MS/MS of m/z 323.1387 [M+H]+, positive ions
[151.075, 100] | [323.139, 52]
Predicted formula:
C19H18N2O3
Fragment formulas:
151.075 C9H11O2+
Instrument:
Orbitrap ID-X
Energy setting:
NCE 20
